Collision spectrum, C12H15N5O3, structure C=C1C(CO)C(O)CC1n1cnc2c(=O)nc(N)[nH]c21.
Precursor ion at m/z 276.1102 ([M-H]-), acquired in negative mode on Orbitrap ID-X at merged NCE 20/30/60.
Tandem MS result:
104.050	0.09
106.028	0.42
107.012	0.09
108.020	0.17
125.047	0.08
126.030	0.14
133.015	0.39
149.034	0.25
150.042	1.00
228.089	0.50
246.099	0.98
276.109	0.93
